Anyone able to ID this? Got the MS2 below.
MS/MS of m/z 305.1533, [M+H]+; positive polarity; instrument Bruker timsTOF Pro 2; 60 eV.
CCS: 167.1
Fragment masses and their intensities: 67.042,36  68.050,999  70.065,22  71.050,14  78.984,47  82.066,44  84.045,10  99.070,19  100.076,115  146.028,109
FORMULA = C13H24N2O4S
SMILES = O=C(C1CC(OC)CN1S(C)(=O)=O)N(C)CC1CCC1
NAME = (2R,4S)-N-(cyclobutylmethyl)-1-methanesulfonyl-4-methoxy-N-methylpyrrolidine-2-carboxamide
